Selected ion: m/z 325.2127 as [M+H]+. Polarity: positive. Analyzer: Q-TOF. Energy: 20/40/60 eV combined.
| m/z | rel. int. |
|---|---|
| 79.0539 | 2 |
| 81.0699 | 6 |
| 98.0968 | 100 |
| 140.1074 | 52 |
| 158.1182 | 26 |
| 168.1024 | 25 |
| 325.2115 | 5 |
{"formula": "C17H28N2O4", "smiles": "CC(=O)NC1(C(=O)NC2CC(O)C23CCOCC3)CCCCC1", "name": "1-acetamido-N-[(1R,3R)-3-hydroxy-7-oxaspiro[3.5]nonan-1-yl]cyclohexane-1-carboxamide"}
